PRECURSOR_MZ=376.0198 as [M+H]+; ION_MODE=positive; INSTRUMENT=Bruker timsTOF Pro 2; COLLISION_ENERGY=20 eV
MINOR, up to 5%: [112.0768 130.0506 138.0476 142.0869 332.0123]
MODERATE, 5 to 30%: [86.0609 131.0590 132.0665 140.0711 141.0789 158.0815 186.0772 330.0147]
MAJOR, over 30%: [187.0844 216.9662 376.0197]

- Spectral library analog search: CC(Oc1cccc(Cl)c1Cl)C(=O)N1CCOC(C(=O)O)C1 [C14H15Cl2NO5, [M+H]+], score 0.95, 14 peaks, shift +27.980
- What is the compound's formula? C14H15BrFNO5
- Product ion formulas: 330.0147 C13H14BrFNO3+; 216.9662 C8H7BrFO+; 187.0844 C8H13NO4+; 140.0711 C7H10NO2+; 132.0665 C5H10NO3+
- Identify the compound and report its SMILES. CC(Oc1ccc(F)cc1Br)C(=O)N1CCOC(C(=O)O)C1
